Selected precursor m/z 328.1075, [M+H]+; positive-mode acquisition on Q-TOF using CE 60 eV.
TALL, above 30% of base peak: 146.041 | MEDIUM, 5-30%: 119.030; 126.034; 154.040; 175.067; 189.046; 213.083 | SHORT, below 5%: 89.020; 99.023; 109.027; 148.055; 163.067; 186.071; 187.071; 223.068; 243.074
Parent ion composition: C15H14F4N3O+
What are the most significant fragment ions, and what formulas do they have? 186.071 C12H9FN+; 148.055 C9H7FN+; 146.041 C6H6F2NO+; 126.034 C9H4N+; 119.030 C5H5F2O+; 109.027 C4H4F3+; 89.020 C4H3F2+
Give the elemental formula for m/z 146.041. C6H6F2NO+
Based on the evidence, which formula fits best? C15H13F4N3O
Deduced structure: NC(=O)C1CN(c2ccc3ccc(F)cc3n2)CC1C(F)(F)F
